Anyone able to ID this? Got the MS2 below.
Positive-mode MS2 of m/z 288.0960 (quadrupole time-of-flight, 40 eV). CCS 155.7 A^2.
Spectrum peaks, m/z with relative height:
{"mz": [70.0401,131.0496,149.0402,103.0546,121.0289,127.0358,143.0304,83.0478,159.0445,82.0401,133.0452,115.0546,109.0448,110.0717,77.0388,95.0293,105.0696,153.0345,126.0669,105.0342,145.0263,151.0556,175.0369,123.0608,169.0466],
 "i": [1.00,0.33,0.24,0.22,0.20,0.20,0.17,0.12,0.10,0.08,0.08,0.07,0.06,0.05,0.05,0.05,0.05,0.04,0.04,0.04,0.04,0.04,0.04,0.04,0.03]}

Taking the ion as [M+H]+, the neutral mass is 288.0960 - 1.0073 = 287.0887 Da.
Formula: C12H12F3N3O2, +2.0 ppm, RDBE 7 (one of 33 candidates at 10 ppm).
Explained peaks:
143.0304 C7H5F2O+, loss of C5H8FN3O
131.0496 C9H7O+, loss of C3H6F3N3O
127.0358 C7H5F2+, loss of C5H8FN3O2
115.0546 C9H7+, loss of C3H6F3N3O2
103.0546 C8H7+, loss of C4H6F3N3O2
82.0401 C3H4N3+, loss of C9H9F3O2
70.0401 C2H4N3+, loss of C10H9F3O2
Assign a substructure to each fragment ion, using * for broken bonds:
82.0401 *Cn1cnnc1
70.0401 *n1cnnc1
The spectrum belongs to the C12H12F3N3O2 compound OC(COc1ccccc1C(F)(F)F)Cn1cnnc1.
